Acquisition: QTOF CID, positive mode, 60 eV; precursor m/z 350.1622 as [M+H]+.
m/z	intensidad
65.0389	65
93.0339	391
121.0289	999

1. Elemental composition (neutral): C19H19N5O2
2. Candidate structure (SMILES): Cc1ccc(-n2nccc2NC(=O)c2ccc(OCC3CC3)cc2)nn1
